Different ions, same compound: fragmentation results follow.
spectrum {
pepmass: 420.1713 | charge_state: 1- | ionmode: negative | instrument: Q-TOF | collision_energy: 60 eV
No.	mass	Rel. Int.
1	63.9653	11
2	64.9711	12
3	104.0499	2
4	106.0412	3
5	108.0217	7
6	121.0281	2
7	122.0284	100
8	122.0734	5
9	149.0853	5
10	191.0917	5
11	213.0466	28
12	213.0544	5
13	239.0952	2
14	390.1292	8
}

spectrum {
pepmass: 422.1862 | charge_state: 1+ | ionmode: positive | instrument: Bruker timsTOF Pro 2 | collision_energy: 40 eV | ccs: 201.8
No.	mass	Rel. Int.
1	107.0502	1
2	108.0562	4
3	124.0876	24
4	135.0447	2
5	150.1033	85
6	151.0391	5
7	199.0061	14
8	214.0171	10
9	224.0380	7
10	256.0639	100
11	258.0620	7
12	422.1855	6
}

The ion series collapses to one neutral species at 421.1786 from 420.1713 as [M-H]-, 421.1789 from 422.1862 as [M+H]+.
1. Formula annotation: C19H27N5O4S
2. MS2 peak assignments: from the [M+H]+ precursor, 256.0639 C11H14NO4S+, 214.0171 C8H8NO4S+, 199.0061 C8H7O4S+, 150.1033 C8H12N3+, 124.0876 C6H10N3+
3. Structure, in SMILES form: COc1ccc(C(=O)NC(C)c2nnc3n2CCCC3)cc1S(=O)(=O)NC(C)C
